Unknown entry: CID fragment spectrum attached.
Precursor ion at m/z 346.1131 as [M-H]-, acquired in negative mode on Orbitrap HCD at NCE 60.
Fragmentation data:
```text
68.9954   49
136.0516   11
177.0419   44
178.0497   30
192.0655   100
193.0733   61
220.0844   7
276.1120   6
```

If [M-H]- is correct, the neutral compound is 346.1131 + 1.0073 = 347.1204 Da.
5 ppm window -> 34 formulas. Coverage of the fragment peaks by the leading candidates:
C11H18F5N5S +0.2 ppm, 94%
C13H16F3N5O3 -0.4 ppm, 98%
C13H24F3NO2S2 +0.9 ppm, 94%
C8H17ClF3N9O +2.0 ppm, 94%
Of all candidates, C13H16F3N5O3 explains the product ions best (-0.4 ppm, RDBE 7).
Reading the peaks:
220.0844 C9H10N5O2-, loss of C4H5F3O
193.0733 C8H9N4O2-, loss of C5H6F3NO
178.0497 C7H6N4O2-, loss of C6H9F3NO
177.0419 C7H5N4O2-, loss of C6H10F3NO
68.9954 CF3-, loss of C12H15N5O3
Substructure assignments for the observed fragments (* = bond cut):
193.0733 *Cc1nc2c([nH]1)c(=O)n(C)c(=O)n2C
178.0497 *c1nc2c([nH]1)c(=O)n(C)c(=O)n2C
177.0419 *c1nc2c([nH]1)c(=O)n(C)c(=O)n2C
68.9954 *C(F)(F)F
Best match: Cn1c(=O)c2[nH]c(CN3CCC(O)(C(F)(F)F)C3)nc2n(C)c1=O [C13H16F3N5O3]
